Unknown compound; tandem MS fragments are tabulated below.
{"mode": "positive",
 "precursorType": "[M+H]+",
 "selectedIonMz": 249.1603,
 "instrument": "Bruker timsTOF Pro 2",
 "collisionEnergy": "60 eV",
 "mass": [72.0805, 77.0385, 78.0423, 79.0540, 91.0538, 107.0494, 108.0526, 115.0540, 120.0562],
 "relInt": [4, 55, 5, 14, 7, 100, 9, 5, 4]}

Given [M+H]+, one obtains M = 249.1603 - 1.0073 = 248.1530 Da.
Candidates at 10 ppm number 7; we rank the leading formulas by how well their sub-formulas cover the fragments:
C14H20N2O2 +2.2 ppm, 96%
C7H20N8S -0.6 ppm, 58%
C9H21ClN6 +5.6 ppm, 51%
C7H17FN8O +8.4 ppm, 13%
C11H21FN2O3 -2.4 ppm, 9%
C7H20N8S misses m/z 115.0540; C14H20N2O2 gets it as C9H7+.
The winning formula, C14H20N2O2, shows a +2.2 ppm deviation and RDBE 6.
Sub-formulas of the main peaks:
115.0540 C9H7+, loss of C5H14N2O2
107.0494 C7H7O+, loss of C7H14N2O; hydroxybenzyl
91.0538 C7H7+, loss of C7H14N2O2; benzyl/tropylium
79.0540 C6H7+, loss of C8H14N2O2
77.0385 C6H5+, loss of C8H16N2O2; phenyl
Fragment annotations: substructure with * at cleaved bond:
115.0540 *c1ccc(CC(*)C)cc1
107.0494 *Cc1ccc(O)cc1
91.0538 *Cc1ccc(*)cc1
79.0540 *c1ccc(*)cc1
Solution: N-[1-(4-hydroxyphenyl)propan-2-yl]pyrrolidine-1-carboxamide (C14H20N2O2), SMILES CC(Cc1ccc(O)cc1)NC(=O)N1CCCC1.
